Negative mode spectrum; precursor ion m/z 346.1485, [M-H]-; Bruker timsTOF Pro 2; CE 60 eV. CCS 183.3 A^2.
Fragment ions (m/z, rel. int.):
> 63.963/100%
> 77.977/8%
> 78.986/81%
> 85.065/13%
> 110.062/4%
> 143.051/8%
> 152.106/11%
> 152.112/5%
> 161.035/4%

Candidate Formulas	C19H25NO3S (+0.8 ppm), C10H25N3O10 (+5.1 ppm), C17H24F3NOS (+7.8 ppm), C13H25ClF3N3O2 (-8.5 ppm); 50 CHNOPSFCl formulas within 10 ppm
Formula	C19H25NO3S
Precursor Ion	C19H24NO3S-
Smiles	O=C(CS(=O)(=O)C1CCCc2ccccc21)NC(C1CC1)C1CC1
Name	N-(dicyclopropylmethyl)-2-(1,2,3,4-tetrahydronaphthalene-1-sulfonyl)acetamide
